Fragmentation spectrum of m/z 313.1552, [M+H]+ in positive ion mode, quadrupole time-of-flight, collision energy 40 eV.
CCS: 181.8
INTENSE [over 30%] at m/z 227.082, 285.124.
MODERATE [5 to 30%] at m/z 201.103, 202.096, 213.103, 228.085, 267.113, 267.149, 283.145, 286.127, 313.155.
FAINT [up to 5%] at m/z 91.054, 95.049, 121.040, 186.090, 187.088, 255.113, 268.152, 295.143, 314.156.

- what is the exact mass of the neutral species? 312.1474
- Which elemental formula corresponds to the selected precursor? C18H21N2O3+
- List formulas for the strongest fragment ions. 285.124 C16H17N2O3+, 227.082 C13H11N2O2+, 201.103 C12H13N2O+
- Label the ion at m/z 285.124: C16H17N2O3+
- Losses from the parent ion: C2H4 (ethylene) to 285.124
- What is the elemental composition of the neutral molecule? C18H20N2O3
- Determine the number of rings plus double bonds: 10
- What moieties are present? amide, alcohol, benzene ring, pyridine
- Predicted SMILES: C1CCC1(CO)C(=O)Nc1ccc(Oc2ccc(C)cc2)nc1
- Title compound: 1-(hydroxymethyl)-N-[6-(4-methylphenoxy)pyridin-3-yl]cyclobutane-1-carboxamide
